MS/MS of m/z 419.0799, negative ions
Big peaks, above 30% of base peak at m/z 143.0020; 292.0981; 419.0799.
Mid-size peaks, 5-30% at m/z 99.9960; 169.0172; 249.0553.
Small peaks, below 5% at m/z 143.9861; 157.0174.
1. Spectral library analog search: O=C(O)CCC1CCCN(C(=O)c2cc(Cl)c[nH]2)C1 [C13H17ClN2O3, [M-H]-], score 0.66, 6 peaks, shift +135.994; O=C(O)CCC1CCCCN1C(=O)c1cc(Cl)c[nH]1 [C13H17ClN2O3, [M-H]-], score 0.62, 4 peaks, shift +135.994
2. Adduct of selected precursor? [M-H]-
3. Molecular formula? C18H18Cl2N6O2
4. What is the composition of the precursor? C18H17Cl2N6O2-
5. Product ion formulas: 292.0981 C13H15ClN5O-; 249.0553 C11H10ClN4O-; 169.0172 C7H6ClN2O-; 143.0020 C5H4ClN2O-; 99.9960 C4H3ClN-
6. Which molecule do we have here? 1,4-bis(4-chloro-1H-pyrrole-2-carbonyl)-2-(1-methyl-1H-pyrazol-4-yl)piperazine
7. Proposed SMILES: Cn1cc(C2CN(C(=O)c3cc(Cl)c[nH]3)CCN2C(=O)c2cc(Cl)c[nH]2)cn1
8. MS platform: Bruker timsTOF Pro 2
9. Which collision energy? 20/40/60 eV combined
10. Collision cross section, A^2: 197.4
